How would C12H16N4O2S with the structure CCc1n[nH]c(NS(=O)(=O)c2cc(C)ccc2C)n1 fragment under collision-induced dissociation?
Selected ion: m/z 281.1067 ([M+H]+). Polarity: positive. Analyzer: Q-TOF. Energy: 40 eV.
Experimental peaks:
dominant (>30%): [105.0706 [C8H9+] 111.0672 [C4H7N4+] 112.0751]
intermediate (5-30%): [77.0398 [C6H5+] 79.0549 91.0553 [C7H7+] 103.0547 [C8H7+] 133.0770 160.0873 213.1141 215.1294]
minor (<5%): [97.0520 [C3H5N4+] 131.0733 143.0610 175.0294 187.0980]
CCS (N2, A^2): 165.8
